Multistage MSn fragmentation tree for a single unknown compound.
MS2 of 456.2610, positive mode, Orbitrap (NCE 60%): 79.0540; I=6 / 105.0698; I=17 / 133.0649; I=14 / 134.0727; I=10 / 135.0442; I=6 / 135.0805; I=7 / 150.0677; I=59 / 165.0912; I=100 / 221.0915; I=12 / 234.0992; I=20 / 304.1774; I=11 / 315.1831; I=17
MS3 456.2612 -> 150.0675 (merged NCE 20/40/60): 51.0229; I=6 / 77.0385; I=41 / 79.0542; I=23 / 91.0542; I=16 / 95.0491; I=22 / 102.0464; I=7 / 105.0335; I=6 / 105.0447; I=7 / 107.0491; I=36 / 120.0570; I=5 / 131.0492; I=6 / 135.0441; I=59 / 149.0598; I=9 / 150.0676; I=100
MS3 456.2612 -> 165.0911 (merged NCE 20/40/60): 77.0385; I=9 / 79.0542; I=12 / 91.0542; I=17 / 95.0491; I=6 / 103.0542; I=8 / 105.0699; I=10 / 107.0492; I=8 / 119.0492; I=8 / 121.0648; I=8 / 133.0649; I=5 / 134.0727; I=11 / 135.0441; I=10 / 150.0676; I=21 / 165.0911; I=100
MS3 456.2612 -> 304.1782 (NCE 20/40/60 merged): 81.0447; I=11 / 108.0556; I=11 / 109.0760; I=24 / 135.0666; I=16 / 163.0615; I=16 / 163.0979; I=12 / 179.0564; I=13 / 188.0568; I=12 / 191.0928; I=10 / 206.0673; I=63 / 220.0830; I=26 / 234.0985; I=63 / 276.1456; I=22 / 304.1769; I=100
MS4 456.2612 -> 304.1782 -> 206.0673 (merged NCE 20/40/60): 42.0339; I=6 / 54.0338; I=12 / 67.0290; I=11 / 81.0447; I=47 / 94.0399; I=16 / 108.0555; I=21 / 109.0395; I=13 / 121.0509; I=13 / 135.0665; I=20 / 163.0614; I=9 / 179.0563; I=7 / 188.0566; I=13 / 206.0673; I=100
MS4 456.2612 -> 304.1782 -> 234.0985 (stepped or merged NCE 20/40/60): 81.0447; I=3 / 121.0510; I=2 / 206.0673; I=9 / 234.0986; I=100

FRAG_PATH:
C24H34N5O4+ -(C15H24N5O2)-> C9H10O2+
C24H34N5O4+ -(C14H21N5O2)-> C10H13O2+
C24H34N5O4+ -(C9H12O2)-> C15H22N5O2+ -(C5H10)-> C10H12N5O2+
- Ion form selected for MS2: [M]+
- Formula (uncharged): C24H34N5O4+
- Molecular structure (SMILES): O=C1C2C(=NC3=[N+](CCc4ccc(OC)c(OC)c4)CCCN32)N(C)C(=O)N1CCC(C)C
